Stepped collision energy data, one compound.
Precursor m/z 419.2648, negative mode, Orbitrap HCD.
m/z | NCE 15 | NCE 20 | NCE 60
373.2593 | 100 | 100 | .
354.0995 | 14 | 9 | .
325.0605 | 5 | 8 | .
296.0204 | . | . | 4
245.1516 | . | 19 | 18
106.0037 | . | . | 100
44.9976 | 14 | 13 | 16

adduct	[M+HCOO]-
formula	C21H34N4O2
smiles	C(CCNc1oc(C2CCC(CCCC)CC2)nc1C#N)N1CCOCC1
